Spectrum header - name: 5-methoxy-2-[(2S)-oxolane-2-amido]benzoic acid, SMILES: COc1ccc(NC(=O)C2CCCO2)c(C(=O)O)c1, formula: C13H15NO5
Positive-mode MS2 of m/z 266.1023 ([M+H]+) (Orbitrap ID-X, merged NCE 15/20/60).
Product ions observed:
DOMINANT (over 30%):
248.092 [C13H14NO4+], 168.065 [C8H10NO3+], 71.049 [C4H7O+]
INTERMEDIATE (5 to 30%):
266.102 [C13H16NO5+], 178.050 [C9H8NO3+], 150.055 [C8H8NO2+], 122.060 [C7H8NO+], 43.054 [C3H7+], 41.038 [C3H5+]
MINOR (up to 5%):
95.049 [C6H7O+]
